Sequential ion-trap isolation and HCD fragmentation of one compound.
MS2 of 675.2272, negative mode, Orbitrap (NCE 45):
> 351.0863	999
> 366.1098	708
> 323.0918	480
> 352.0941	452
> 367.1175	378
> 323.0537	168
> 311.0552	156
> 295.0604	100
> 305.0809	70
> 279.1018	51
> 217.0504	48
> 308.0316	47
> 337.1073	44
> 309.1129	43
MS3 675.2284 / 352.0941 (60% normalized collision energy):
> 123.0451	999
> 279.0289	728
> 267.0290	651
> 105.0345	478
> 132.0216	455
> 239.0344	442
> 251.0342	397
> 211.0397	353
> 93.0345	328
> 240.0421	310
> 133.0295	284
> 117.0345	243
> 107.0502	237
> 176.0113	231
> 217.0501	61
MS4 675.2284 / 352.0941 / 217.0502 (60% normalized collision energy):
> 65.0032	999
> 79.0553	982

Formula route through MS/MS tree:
C33H39O15-, minus C13H23O9 gives C20H16O6-
Identify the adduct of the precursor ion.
[M-H]-
Formula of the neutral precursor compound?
C33H40O15
Metabolite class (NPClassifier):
Shikimates and Phenylpropanoids; Flavonoids; Flavonols
Compound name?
Sagittatoside A
Best-matching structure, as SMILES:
COc1ccc(-c2oc3c(CC=C(C)C)c(O)cc(O)c3c(=O)c2OC2OC(C)C(O)C(O)C2OC2OC(CO)C(O)C(O)C2O)cc1
Organism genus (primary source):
Epimedium
